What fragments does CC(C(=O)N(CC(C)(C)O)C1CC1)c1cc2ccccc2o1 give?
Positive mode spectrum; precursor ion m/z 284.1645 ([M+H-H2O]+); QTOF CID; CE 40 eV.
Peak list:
68.049:2 91.055:11 112.113:7 115.055:39 116.062:2 117.071:65 127.054:7 143.051:2 145.065:100
